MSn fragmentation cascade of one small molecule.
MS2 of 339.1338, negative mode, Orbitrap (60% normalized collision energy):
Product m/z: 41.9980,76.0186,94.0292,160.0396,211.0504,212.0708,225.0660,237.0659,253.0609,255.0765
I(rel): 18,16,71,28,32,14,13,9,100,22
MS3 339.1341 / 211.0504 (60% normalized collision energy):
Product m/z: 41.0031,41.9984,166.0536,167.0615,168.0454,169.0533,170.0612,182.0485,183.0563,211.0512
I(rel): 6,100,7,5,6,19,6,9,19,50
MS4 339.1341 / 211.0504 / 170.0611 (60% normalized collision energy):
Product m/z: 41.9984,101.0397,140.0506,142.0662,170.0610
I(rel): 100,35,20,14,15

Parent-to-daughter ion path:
C19H19N2O4-, minus C7H12O2 gives C12H7N2O2-
1. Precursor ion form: [M-H]-
2. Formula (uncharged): C19H20N2O4
3. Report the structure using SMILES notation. CC(=O)c1cccc(NC(=O)c2ccc(OC3CCOCC3)nc2)c1
4. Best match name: N-(3-acetylphenyl)-6-(oxan-4-yloxy)pyridine-3-carboxamide
